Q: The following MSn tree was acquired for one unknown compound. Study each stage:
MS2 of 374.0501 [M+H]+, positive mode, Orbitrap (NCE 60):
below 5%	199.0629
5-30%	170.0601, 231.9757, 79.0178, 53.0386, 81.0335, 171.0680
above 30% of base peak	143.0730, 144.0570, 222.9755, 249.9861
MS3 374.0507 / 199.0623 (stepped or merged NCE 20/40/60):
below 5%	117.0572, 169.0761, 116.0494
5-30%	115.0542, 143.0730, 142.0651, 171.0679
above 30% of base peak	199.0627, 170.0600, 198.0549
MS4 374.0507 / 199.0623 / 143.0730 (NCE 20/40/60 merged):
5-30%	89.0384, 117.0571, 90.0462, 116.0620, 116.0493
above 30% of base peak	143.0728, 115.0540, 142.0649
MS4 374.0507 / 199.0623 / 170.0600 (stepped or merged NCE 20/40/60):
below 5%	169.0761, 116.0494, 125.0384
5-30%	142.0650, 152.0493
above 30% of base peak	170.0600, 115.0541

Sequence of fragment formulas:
C17H17BrN3O2+, minus C5H8BrN2 gives C12H9NO2+, minus C2O2 gives C10H9N+
C17H17BrN3O2+, minus C5H8BrN2 gives C12H9NO2+, minus CHO gives C11H8NO+
- Candidate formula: C17H16BrN3O2
- Structure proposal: Cc1cc(C)n(Cc2ccc(C(=O)Nc3cccc(Br)c3)o2)n1
